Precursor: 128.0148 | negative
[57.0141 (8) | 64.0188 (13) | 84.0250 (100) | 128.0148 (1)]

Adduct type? [M-H]-
Give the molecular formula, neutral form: C5H4FNO2
Top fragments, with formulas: 84.0250 C4H3FN-, 64.0188 C4H2N-
Tentative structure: O=C(O)c1cc(F)c[nH]1
Instrument: Orbitrap ID-X
Which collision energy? 30% (normalized)
